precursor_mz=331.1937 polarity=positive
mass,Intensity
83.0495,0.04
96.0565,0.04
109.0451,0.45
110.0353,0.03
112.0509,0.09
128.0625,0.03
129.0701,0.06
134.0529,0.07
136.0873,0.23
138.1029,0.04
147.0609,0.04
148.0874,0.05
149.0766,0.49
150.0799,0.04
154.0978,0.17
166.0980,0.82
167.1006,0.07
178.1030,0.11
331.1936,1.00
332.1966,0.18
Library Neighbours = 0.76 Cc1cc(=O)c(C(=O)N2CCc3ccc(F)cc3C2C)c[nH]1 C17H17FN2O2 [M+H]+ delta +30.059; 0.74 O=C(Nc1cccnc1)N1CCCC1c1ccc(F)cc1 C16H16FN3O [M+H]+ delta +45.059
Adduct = [M+H]+
Formula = C18H23FN4O
Precursor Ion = C18H24FN4O+
Fragments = 166.0980 C8H12N3O+; 154.0978 C7H12N3O+; 149.0766 C10H10F+; 136.0873 C7H10N3+; 109.0451 C7H6F+
Diagnostic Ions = 109.0451 = fluorobenzyl
Smiles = Cc1nnc(C2OCCC2CNC2CC(c3ccccc3F)C2)[nH]1
Instrument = Bruker timsTOF Pro 2
Collision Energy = stepped 20/40/60 eV
Ccs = 180.3
